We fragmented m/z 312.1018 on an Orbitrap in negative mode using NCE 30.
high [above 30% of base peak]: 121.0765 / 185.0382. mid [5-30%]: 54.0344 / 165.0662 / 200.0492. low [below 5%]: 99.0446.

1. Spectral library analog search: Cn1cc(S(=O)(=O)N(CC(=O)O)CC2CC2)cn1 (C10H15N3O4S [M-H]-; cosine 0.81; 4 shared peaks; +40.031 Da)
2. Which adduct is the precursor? [M-H]-
3. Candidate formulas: C11H21F2N3OS2 (-1.1 ppm), C13H19N3O4S (-1.8 ppm), C14H20FN3S2 (+2.6 ppm), C14H20NO5P (+3.7 ppm); 22 CHNOPSFCl formulas within 5 ppm
4. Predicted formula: C13H19N3O4S
5. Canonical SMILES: Cn1nc(C2CC2)cc1S(=O)(=O)N1CCCC1(C)C(=O)O
